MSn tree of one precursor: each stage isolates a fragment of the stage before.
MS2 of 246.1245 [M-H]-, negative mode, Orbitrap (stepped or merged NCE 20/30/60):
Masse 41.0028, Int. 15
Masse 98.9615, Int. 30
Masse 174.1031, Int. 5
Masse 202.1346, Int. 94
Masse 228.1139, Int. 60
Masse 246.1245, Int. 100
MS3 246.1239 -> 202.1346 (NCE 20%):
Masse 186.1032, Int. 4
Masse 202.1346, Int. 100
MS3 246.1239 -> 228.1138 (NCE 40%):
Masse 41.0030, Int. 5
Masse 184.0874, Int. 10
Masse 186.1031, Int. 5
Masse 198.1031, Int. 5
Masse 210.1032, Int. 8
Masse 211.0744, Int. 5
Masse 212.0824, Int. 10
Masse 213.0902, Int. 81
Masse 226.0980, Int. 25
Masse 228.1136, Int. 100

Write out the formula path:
C13H16N3O2- -(CO2)-> C12H16N3-
C13H16N3O2- -(H2O)-> C13H14N3O-
{"formula": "C13H17N3O2", "smiles": "c12nc(C)c(CCC(=O)O)c(C)c1c(C)nn2C"}
